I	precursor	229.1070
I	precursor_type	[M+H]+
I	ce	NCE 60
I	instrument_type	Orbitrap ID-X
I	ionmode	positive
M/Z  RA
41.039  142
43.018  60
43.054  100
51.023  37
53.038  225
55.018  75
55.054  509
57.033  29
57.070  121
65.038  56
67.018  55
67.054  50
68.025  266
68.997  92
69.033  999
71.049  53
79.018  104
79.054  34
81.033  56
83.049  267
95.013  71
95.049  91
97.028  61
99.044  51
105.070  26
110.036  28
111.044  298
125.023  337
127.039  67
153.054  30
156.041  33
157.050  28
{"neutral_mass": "228.0998", "diagnostic_ions": "57.070 = butyl cation", "formula": "C11H16O5", "rdbe": "4", "groups": "alcohol, methoxy", "smiles": "CCCC(O)C(O)c1cc(OC)cc(=O)o1", "name": "(1'S,2'R)-LL-P880gamma"}
